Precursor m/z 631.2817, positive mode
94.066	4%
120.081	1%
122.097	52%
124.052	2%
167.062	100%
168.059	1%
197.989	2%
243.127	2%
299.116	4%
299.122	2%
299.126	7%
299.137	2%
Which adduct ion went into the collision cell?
[2M+H]+
Computed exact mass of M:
315.1383
Which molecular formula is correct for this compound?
C17H18FN3O2
Best-matching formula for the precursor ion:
C34H37F2N6O4+
Give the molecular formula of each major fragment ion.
167.062 C8H8FN2O+; 122.097 C8H12N+; 94.066 C6H8N+
Note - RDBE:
10
Suggested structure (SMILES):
CCN(C(=O)CNc1ccc(F)c(C(N)=O)c1)c1ccccc1
Identify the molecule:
5-({[ethyl(phenyl)carbamoyl]methyl}amino)-2-fluorobenzamide
MS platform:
Bruker timsTOF Pro 2
CE:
60 eV
CCS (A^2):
247.1
